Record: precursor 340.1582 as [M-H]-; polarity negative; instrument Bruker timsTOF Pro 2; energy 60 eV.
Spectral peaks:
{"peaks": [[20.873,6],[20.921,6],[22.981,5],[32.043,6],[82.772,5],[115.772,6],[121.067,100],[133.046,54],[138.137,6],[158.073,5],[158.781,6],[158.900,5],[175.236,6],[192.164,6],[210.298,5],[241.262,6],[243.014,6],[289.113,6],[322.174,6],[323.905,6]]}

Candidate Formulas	C10H22ClF2N9 (0.0 ppm), C12H28ClN5O2S (+0.7 ppm), C18H20FN5O (+0.8 ppm), C21H19N5 (+4.2 ppm); 37 CHNOPSFCl formulas within 10 ppm
Formula	C18H20FN5O
Fragments	158.073 C9H8N3-
Smiles	COC1CC(c2nc(C3CC3)n[nH]2)N(Cc2ccc(F)cc2C#N)C1
